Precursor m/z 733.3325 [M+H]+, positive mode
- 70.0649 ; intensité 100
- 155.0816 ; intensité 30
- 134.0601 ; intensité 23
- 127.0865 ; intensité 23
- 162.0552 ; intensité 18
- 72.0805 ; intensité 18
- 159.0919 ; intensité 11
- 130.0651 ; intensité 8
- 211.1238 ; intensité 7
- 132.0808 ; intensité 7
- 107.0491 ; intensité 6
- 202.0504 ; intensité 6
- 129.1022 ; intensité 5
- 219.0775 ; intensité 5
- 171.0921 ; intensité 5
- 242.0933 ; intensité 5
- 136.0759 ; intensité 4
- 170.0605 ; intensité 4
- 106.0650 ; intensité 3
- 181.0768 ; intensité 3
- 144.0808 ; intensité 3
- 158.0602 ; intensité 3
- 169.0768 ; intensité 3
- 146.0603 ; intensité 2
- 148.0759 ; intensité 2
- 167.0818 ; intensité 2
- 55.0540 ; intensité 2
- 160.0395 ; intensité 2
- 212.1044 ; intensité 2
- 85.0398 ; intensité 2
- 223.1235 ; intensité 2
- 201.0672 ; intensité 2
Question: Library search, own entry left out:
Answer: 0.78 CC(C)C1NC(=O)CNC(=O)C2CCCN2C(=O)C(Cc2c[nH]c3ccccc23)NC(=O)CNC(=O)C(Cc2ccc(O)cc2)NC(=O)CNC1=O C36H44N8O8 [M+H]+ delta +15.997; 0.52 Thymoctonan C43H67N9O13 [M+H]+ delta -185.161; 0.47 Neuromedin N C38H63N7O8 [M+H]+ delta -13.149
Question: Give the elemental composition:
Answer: C36H44N8O9
Question: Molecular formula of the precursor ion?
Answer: C36H45N8O9+
Question: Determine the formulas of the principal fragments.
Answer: 159.0919 C10H11N2+; 136.0759 C8H10NO+; 132.0808 C9H10N+; 130.0651 C9H8N+; 107.0491 C7H7O+; 72.0805 C4H10N+; 70.0649 C4H8N+
Question: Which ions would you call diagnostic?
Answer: 159.0919 = tryptophan immonium; 136.0759 = tyrosine immonium; 130.0651 = indolylmethyl (quinolinium); 72.0805 = valine immonium
Question: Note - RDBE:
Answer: 19
Question: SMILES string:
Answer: CC(C)C1NC(=O)CNC(=O)C2CCCN2C(=O)C(Cc2c[nH]c3ccccc23)NC(=O)CNC(=O)C(C(O)c2ccc(O)cc2)NC(=O)CNC1=O
Question: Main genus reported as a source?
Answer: Aspergillus
Question: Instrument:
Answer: Orbitrap ID-X
Question: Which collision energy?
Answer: NCE 60
